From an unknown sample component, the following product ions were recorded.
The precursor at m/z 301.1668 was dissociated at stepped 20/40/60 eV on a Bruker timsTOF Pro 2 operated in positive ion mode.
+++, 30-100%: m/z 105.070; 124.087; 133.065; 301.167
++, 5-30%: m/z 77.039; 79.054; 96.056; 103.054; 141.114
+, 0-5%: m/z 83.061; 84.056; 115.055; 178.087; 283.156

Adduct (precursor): [M+H]+
Formula: C16H20N4O2
What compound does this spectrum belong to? N-[1-(3-methyl-1H-1,2,4-triazol-5-yl)propyl]-3,4-dihydro-2H-1-benzopyran-4-carboxamide
Propose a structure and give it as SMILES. CCC(NC(=O)C1CCOc2ccccc21)c1nc(C)n[nH]1
